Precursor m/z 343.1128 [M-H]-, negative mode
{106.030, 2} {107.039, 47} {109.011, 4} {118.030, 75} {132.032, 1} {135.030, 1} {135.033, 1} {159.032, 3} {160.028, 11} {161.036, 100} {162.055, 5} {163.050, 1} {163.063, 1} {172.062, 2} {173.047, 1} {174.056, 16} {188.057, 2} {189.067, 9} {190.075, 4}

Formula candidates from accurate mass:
C10H19ClF6N4 (-0.5 ppm), C18H20N2O3S (+1.8 ppm), C17H25ClO3S (-3.5 ppm); 80 CHNOPSFCl formulas within 10 ppm
Formula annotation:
C18H20N2O3S
Which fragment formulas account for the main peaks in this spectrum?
189.067 C10H9N2O2-; 174.056 C10H8NO2-; 162.055 C9H8NO2-; 161.036 C8H5N2O2-; 118.030 C7H4NO-
Substructures:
amide; methoxy; benzene ring; thiophene
Translate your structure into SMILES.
c1cc(C)sc1CC(=O)Nc1ccc(OC)cc1C(=O)NC1CC1
Instrument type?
Bruker timsTOF Pro 2
Which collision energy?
60 eV
Collision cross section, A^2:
187.7
